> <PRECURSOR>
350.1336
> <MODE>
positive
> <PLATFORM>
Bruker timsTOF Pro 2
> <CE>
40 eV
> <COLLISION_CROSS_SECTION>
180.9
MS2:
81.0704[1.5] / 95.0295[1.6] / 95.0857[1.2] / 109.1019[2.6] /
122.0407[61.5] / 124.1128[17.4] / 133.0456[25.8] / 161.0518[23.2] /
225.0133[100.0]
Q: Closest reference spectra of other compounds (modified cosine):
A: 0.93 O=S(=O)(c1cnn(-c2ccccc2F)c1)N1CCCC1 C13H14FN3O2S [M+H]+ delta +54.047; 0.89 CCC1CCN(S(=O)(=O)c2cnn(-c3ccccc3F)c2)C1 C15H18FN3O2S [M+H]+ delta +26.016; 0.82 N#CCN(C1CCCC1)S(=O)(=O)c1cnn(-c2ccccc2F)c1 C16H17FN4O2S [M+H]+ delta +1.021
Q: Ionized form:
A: [M+H]+
Q: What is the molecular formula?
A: C17H20FN3O2S
Q: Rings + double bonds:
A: 9
Q: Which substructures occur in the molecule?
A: sulfonamide, benzene ring, pyrrolidine, pyrazole, aryl fluoride
Q: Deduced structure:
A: O=S(=O)(c1cnn(-c2ccccc2F)c1)N1CCC2(CCCC2)C1
